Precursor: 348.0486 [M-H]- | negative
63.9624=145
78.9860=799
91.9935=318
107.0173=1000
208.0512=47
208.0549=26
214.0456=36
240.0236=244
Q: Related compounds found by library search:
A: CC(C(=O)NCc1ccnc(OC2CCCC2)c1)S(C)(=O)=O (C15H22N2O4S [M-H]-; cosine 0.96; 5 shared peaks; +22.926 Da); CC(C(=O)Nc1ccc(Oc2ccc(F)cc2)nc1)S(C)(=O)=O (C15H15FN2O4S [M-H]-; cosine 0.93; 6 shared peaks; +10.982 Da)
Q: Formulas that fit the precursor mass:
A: C15H15N3O3S2 (+1.1 ppm), C9H20ClN3O5S2 (+7.4 ppm), C15H7F4N5O (-8.0 ppm); 106 CHNOPSFCl formulas within 10 ppm
Q: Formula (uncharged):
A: C15H15N3O3S2
Q: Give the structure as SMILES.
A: CC(C(=O)Nc1ccc(-c2cn3ccsc3n2)cc1)S(C)(=O)=O
Q: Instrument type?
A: Bruker timsTOF Pro 2
Q: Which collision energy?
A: 40 eV
Q: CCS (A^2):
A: 189.0
